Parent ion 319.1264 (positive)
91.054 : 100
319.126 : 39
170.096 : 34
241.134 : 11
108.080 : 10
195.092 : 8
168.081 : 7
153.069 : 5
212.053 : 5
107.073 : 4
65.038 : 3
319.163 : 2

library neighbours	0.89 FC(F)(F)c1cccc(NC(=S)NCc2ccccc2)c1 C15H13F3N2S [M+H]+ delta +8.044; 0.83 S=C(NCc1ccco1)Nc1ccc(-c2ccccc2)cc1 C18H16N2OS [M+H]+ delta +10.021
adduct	[M+H]+
neutral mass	318.1191
formula	C20H18N2S
diagnostic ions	91.054 = benzyl/tropylium
smiles	c1cccc(CNC(=S)Nc2ccc(-c3ccccc3)cc2)c1
instrument	Orbitrap ID-X
collision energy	NCE 20/30/60 merged
